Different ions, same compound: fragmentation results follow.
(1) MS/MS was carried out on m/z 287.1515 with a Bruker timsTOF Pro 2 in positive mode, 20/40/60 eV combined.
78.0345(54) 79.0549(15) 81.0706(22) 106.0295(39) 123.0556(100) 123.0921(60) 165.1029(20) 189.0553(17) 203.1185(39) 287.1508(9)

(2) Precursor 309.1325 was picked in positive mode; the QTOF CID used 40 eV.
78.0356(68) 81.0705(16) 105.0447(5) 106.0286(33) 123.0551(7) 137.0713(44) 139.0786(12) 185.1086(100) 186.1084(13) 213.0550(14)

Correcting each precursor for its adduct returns 286.1442 from 287.1515 as [M+H]+, 286.1433 from 309.1325 as [M+Na]+.
FORMULA	C15H18N4O2
FRAGMENTS	from the [M+H]+ precursor, 203.1185 C12H15N2O+; 123.0921 C7H11N2+; 123.0556 C6H7N2O+; 106.0295 C6H4NO+; 78.0345 C5H4N+
NAME	N-[1-(5-methyl-1,2,4-oxadiazol-3-yl)cyclohexyl]pyridine-2-carboxamide
SMILES	Cc1nc(C2(NC(=O)c3ccccn3)CCCCC2)no1
